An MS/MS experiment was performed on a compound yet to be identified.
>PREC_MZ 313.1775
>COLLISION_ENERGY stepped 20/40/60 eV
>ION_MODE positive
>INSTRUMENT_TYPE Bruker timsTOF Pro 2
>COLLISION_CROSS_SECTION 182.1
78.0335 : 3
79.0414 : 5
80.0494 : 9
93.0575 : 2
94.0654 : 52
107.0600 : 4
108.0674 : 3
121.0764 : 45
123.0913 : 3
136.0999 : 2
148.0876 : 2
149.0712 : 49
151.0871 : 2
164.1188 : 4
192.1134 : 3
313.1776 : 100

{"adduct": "[M+H]+", "formula": "C16H20N6O", "smiles": "CN(C)c1cc(C(=O)N2CCN(c3cnccn3)CC2)ccn1"}
